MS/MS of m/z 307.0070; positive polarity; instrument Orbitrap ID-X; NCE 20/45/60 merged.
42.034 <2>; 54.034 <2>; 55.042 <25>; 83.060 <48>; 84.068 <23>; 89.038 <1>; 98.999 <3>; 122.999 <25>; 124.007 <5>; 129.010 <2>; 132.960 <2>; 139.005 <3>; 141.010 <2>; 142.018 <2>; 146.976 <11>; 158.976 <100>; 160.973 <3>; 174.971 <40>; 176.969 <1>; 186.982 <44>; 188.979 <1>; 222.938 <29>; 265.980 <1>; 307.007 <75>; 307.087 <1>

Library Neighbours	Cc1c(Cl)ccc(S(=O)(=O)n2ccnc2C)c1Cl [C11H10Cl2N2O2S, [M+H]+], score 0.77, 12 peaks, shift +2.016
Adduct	[M+H]+
Candidate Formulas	C11H12Cl2N2O2S (+0.2 ppm), C6H9ClF2N4O4S (-1.3 ppm), C13H5F2N2O3P (-2.8 ppm), C8H13Cl2FN2O3S (-3.5 ppm); 39 CHNOPSFCl formulas within 5 ppm
Formula	C11H12Cl2N2O2S
Fragments	222.938 C7H5Cl2O2S+; 158.976 C7H5Cl2+; 122.999 C7H4Cl+; 83.060 C4H7N2+; 55.042 C3H5N+
Groups	sulfonamide; benzene ring; aryl chloride
Name	1-[(2,4-dichloro-5-methylphenyl)sulfonyl]-2-methyl-4,5-dihydro-1H-imidazole
Smiles	C1(C)=NCCN1S(=O)(=O)c1cc(C)c(Cl)cc1Cl
